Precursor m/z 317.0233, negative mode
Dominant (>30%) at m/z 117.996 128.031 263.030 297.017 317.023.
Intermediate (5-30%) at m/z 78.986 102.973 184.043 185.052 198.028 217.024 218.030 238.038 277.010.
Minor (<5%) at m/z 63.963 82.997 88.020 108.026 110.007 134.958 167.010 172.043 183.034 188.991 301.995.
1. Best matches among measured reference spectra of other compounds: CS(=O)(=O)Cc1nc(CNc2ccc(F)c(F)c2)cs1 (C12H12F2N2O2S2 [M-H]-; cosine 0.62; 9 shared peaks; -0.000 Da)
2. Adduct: [M-H]-
3. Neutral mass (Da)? 318.0308
4. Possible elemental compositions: C12H12F2N2O2S2 (-0.8 ppm), C14H10N2O5S (-1.5 ppm), C9H14Cl2F2N4S (+6.8 ppm), C16H12FO2PS (+8.2 ppm), C15H8F2N2O2S (+9.8 ppm); 89 CHNOPSFCl formulas within 10 ppm
5. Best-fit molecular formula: C12H12F2N2O2S2
6. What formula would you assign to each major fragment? 297.017 C12H10FN2O2S2-, 217.024 C11H6FN2S-, 128.031 C6H4F2N-
7. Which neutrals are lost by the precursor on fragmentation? FH (hydrogen fluoride) to 297.017
8. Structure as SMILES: CS(=O)(=O)Cc1nc(CNc2c(F)cccc2F)cs1
9. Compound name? 2,6-difluoro-N-{[2-(methanesulfonylmethyl)-1,3-thiazol-4-yl]methyl}aniline
10. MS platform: Bruker timsTOF Pro 2
11. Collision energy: stepped 20/40/60 eV
12. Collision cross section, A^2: 169.6
